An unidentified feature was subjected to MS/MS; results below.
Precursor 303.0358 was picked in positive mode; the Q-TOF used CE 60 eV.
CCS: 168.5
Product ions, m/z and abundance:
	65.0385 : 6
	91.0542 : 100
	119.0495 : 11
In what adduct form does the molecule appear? [M+H]+. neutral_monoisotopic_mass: 302.0281. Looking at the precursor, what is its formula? C15H12ClN2OS+. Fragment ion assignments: 119.0495 C8H7O+; 91.0542 C7H7+. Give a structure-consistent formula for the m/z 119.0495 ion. C8H7O+. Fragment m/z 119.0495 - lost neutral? C7H5ClN2S. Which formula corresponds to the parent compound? C15H11ClN2OS. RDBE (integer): 11. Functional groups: amide; benzene ring; thiazole; aryl chloride. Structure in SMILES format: Cc1ccccc1C(=O)Nc1nc2ccc(Cl)cc2s1.
